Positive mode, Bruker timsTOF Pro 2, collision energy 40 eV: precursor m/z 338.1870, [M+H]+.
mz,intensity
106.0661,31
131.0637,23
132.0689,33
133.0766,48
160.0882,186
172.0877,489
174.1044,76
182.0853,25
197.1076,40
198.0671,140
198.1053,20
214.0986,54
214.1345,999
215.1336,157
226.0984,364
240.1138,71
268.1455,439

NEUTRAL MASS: 337.1790
PRECURSOR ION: C20H24N3O2+
FRAGMENTS: 268.1455 C16H18N3O+, 240.1138 C14H14N3O+, 226.0984 C13H12N3O+, 214.1345 C13H16N3+, 198.0671 C11H8N3O+, 174.1044 C10H12N3+, 172.0877 C10H10N3+, 160.0882 C9H10N3+
FORMULA: C20H23N3O2
RDBE: 11
GROUPS: amide; benzene ring; pyrazole
NAME: N-[3-(cyclopropylmethyl)-1-phenyl-1H-pyrazol-5-yl]-5-oxaspiro[2.4]heptane-1-carboxamide
SMILES: C1COCC12CC2C(=O)Nc1cc(CC2CC2)nn1-c1ccccc1
